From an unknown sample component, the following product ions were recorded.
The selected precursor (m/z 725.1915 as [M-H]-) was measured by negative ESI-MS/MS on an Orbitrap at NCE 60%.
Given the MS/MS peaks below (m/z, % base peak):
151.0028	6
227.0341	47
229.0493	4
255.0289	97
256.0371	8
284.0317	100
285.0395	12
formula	C32H38O19
rdbe	14
name	Camelliaside B
smiles	C1(O)COC(OC2C(Oc3c(-c4ccc(O)cc4)oc4cc(O)cc(O)c4c3=O)OC(COC3OC(C)C(O)C(O)C3O)C(O)C2O)C(O)C1O
reported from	Vicia faba, Phaseolus vulgaris, Camellia sinensis
